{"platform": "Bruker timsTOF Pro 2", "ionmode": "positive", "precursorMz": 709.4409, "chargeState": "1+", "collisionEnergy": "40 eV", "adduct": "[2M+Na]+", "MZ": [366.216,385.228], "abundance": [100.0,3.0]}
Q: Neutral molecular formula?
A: C20H29N3O2
